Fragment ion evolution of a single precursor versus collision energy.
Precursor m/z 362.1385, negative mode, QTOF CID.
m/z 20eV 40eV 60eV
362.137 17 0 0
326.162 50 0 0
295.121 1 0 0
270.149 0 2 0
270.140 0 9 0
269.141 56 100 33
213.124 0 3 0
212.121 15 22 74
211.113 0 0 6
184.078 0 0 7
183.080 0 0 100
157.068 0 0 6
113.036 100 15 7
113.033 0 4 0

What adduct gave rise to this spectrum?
[M+Cl]-
Chemical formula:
C17H21N5O2
Name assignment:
N-(4-{5H,6H,7H,8H-imidazo[1,5-a]pyridin-3-yl}phenyl)-2-[(methylcarbamoyl)amino]acetamide
Structure, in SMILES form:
CNC(=O)NCC(=O)Nc1ccc(-c2ncc3n2CCCC3)cc1
